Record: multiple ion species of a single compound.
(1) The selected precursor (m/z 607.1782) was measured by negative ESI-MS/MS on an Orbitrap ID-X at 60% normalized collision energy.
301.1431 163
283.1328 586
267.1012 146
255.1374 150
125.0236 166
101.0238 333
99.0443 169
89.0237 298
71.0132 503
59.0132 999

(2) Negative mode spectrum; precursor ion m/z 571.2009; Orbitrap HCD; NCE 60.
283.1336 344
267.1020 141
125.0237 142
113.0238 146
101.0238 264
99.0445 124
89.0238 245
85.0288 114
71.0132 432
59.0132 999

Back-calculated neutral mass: 572.2088 from 607.1782 as [M+Cl]-, 572.2082 from 571.2009 as [M-H]-.
Question: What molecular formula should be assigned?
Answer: C26H36O14
Question: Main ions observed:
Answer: from the [M-H]- precursor, 283.1336 C18H19O3-, 101.0238 C4H5O3-, 89.0238 C3H5O3-, 71.0132 C3H3O2-, 59.0132 C2H3O2-
Question: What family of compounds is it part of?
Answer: Prenol lipids
Question: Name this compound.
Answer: Eurycomanol 2-O-
Question: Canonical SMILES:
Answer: C=C1C(O)C2(O)OCC34C(CC5C(C)=CC(OC6OC(CO)C(O)C(O)C6O)C(O)C5(C)C23)OC(=O)C(O)C14O
